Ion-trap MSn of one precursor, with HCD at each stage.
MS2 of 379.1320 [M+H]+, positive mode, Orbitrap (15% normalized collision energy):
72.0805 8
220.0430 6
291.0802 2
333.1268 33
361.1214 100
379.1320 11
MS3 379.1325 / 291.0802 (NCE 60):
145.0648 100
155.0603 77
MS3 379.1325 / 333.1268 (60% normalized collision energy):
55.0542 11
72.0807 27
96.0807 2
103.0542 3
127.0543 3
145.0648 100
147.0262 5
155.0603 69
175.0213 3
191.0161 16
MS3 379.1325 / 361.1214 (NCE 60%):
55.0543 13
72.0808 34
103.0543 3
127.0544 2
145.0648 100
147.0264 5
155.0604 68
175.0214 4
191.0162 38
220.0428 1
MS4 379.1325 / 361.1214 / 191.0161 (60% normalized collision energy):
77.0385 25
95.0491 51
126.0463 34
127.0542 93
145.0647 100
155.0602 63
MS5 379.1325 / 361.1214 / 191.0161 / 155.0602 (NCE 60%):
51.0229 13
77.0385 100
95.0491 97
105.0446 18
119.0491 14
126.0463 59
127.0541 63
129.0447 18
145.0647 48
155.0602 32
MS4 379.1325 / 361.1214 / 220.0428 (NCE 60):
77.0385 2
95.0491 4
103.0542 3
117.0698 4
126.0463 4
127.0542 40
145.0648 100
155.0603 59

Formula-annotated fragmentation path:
C18H23N2O5S+, minus C4H8O2 gives C14H15N2O3S+
C18H23N2O5S+, minus CH2O2 gives C17H21N2O3S+
C18H23N2O5S+, minus H2O gives C18H21N2O4S+, minus C8H14N2O2 gives C10H7O2S+
C18H23N2O5S+, minus H2O gives C18H21N2O4S+, minus C7H11NO2 gives C11H10NO2S+
1. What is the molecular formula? C18H22N2O5S
2. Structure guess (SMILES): CC(C)(CNC(=O)CCNS(=O)(=O)c1ccc2ccccc2c1)C(=O)O
